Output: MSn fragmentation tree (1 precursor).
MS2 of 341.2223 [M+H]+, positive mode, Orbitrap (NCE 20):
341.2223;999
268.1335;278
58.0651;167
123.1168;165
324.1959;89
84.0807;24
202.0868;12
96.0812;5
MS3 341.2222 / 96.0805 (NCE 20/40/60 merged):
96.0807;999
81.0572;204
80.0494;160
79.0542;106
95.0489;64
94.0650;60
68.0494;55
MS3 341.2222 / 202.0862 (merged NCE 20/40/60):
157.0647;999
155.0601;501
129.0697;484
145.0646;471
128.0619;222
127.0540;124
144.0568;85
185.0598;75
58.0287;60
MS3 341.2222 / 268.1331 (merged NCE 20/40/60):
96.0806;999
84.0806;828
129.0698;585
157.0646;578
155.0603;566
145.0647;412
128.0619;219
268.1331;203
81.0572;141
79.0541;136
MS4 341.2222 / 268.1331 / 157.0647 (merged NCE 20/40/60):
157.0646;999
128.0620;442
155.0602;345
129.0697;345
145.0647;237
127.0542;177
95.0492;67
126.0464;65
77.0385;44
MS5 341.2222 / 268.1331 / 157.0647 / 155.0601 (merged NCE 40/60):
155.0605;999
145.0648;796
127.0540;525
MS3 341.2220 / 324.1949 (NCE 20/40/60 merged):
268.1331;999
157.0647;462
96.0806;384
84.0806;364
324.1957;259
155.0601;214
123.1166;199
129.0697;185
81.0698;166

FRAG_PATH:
C21H29N2O2+, minus C15H19NO2 gives C6H10N+
C21H29N2O2+, minus C9H17N gives C12H12NO2+
C21H29N2O2+, minus C4H11N gives C17H18NO2+, minus C6H9NO gives C11H9O+
C21H29N2O2+, minus H3N gives C21H26NO2+
1. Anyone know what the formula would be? C21H28N2O2
2. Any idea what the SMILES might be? CC1(C)CC(NC(=O)COc2ccc3ccccc3c2)CC(C)(C)N1
